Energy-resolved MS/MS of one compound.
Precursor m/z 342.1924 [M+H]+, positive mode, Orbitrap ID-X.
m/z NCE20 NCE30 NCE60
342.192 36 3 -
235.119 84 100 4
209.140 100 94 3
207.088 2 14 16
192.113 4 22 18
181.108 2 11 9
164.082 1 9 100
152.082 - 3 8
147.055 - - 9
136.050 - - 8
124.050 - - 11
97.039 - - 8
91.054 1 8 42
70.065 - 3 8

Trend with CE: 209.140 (C10H17N4O+) dominant early, 164.082 (C8H10N3O+) dominant late.
Q: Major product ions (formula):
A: 235.119 C11H15N4O2+; 209.140 C10H17N4O+; 207.088 C9H11N4O2+; 192.113 C10H14N3O+; 181.108 C8H13N4O+; 164.082 C8H10N3O+; 124.050 C5H6N3O+; 91.054 C7H7+
Q: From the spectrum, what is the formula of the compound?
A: C18H23N5O2
Q: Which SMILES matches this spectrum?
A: O=C(NCc1ccccc1)NC1CCN(c2nccnc2OCC)C1
Q: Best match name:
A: 1-BENZYL-3-[1-(3-ETHOXYPYRAZIN-2-YL)PYRROLIDIN-3-YL]UREA
